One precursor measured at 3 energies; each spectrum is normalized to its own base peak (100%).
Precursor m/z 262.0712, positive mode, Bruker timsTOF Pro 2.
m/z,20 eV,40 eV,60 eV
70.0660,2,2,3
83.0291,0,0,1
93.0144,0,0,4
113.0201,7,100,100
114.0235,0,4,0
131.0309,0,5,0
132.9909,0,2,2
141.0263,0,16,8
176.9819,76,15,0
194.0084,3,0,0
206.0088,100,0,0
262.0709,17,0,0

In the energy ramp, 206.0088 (C7H6F2NO2S+) starts as the base peak and 113.0201 (C6H3F2+) ends as it.
Adduct: [M+H-H2O]+
Fragments: 206.0088 C7H6F2NO2S+; 176.9819 C6H3F2O2S+; 113.0201 C6H3F2+
Formula: C11H15F2NO3S
Smiles: CCCC(O)CNS(=O)(=O)c1cc(F)cc(F)c1
